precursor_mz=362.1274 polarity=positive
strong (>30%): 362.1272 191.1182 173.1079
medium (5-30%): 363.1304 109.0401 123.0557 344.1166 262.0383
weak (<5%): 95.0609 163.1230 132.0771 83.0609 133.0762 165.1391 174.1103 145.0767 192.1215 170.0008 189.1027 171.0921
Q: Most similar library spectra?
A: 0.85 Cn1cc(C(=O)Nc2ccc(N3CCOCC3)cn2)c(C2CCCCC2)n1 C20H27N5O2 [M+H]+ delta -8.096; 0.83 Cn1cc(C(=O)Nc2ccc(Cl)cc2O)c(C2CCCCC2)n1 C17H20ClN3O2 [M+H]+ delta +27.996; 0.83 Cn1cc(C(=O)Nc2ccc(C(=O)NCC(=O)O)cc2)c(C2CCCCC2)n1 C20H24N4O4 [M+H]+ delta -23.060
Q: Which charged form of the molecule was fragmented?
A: [M+H]+
Q: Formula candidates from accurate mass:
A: C18H20ClN3O3 (+2.2 ppm), C16H25ClNO4P (-2.4 ppm), C12H21ClN7O2P (+5.1 ppm), C14H26Cl2FNO4 (-6.0 ppm), C15H24ClN3O3S (-7.1 ppm); 89 CHNOPSFCl formulas within 10 ppm
Q: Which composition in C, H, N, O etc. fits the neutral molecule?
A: C18H20ClN3O3
Q: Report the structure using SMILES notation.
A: Cn1cc(C(=O)Nc2ccc(Cl)c(C(=O)O)c2)c(C2CCCCC2)n1
Q: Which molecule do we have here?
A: 2-chloro-5-(3-cyclohexyl-1-methyl-1H-pyrazole-4-amido)benzoic acid
Q: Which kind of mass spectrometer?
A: Bruker timsTOF Pro 2
Q: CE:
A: stepped 20/40/60 eV
Q: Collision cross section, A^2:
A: 186.6
